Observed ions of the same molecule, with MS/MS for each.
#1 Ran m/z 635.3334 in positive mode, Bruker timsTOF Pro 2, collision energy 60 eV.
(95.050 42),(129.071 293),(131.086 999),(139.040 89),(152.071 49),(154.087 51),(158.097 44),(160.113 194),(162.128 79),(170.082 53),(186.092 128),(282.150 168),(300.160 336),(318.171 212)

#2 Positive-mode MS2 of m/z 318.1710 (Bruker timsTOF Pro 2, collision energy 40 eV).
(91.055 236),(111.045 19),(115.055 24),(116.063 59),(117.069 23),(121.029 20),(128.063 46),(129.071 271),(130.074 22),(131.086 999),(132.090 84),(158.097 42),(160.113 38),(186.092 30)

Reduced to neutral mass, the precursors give 317.1631 from 635.3334 as [2M+H]+, 317.1637 from 318.1710 as [M+H]+.
Q: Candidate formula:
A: C18H23NO4
Q: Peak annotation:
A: from the [M+H]+ precursor, 131.086 C10H11+, 129.071 C10H9+, 128.063 C10H8+, 116.063 C9H8+, 91.055 C7H7+
Q: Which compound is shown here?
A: (3R,4S,5R)-N-[(2,3-dihydro-1H-inden-1-yl)methyl]-3,4,5-trihydroxy-N-methylcyclohex-1-ene-1-carboxamide
Q: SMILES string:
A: CN(CC1CCc2ccccc21)C(=O)C1=CC(O)C(O)C(O)C1
